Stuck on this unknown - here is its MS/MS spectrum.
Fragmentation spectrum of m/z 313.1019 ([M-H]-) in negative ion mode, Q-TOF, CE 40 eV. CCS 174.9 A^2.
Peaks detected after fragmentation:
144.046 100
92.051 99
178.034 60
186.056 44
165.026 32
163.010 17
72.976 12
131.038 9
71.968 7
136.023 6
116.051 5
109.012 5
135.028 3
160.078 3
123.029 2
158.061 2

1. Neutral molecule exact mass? 314.1089
2. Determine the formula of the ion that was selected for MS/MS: C17H17N2O2S-
3. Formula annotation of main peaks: 178.034 C9H8NOS-; 165.026 C8H7NOS-; 163.010 C8H5NOS-; 92.051 C6H6N-; 72.976 C2HOS-
4. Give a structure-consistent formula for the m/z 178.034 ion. C9H8NOS-
5. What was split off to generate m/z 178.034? C8H9NO
6. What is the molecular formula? C17H18N2O2S
7. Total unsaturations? 10
8. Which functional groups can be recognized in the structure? amide; thioether; benzene ring
9. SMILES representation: CC(SCC(=O)Nc1ccccc1)C(=O)Nc1ccccc1
